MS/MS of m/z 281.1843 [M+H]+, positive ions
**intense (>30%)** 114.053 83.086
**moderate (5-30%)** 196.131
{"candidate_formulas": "C9H25N6O2P (-2.3 ppm), C13H23F3N2O (+2.8 ppm), C10H25ClN6O (-2.9 ppm), C11H28N4S2 (+5.3 ppm), C10H24N4O5 (+8.4 ppm); 12 CHNOPSFCl formulas within 10 ppm", "formula": "C13H23F3N2O", "fragments": "196.131 C9H17F3N+; 114.053 C3H7F3N+; 83.086 C6H11+", "smiles": "CCC(N)C(=O)N(CCC(F)(F)F)C1CCCCC1", "instrument": "Bruker timsTOF Pro 2", "collision_energy": "40 eV", "ccs": "164.1"}
